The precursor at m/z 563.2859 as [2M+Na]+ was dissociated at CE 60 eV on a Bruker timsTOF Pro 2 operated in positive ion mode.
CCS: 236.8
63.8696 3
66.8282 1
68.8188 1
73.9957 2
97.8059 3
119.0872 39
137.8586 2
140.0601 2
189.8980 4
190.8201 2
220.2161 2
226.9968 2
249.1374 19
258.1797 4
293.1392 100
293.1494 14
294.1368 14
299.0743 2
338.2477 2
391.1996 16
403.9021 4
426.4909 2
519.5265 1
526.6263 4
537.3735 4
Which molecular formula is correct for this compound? C15H18N4O. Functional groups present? amide; benzene ring; pyrimidine. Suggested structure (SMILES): C(=O)(NCc1nccc(N)n1)C(CC)c1ccccc1.
